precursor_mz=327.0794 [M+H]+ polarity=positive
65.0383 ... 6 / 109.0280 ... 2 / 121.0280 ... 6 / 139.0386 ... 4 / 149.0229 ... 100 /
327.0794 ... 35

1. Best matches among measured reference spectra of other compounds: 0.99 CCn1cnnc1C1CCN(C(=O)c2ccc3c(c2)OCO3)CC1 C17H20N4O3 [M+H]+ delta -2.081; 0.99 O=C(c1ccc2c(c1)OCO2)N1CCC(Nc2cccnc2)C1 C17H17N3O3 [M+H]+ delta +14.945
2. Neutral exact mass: 326.0725
3. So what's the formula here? C17H14N2O3S
4. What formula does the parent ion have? C17H15N2O3S+
5. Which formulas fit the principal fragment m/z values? 149.0229 C8H5O3+, 121.0280 C7H5O2+, 65.0383 C5H5+
6. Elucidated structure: Cc1cc(C)c2nc(NC(=O)c3ccc4c(c3)OCO4)sc2c1
7. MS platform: Orbitrap ID-X
8. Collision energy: stepped or merged NCE 20/30/60
